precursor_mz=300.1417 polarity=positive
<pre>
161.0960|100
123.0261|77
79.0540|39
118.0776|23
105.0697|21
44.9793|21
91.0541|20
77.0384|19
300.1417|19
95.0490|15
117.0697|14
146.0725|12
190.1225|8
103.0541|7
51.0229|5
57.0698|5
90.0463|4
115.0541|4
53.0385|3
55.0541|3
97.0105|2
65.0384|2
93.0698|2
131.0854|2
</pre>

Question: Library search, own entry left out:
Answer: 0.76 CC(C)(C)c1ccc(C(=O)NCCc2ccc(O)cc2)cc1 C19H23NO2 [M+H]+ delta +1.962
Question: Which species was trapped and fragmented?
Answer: [M+H-H2O]+
Question: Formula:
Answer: C18H23NO2S
Question: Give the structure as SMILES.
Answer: CC(C)(C)c1ccc(C(=O)NCCC(O)c2cccs2)cc1
Question: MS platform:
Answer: Orbitrap ID-X, MSn scans merged into one pseudo-MS2
Question: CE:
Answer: stepped or merged NCE 15/20/40/60
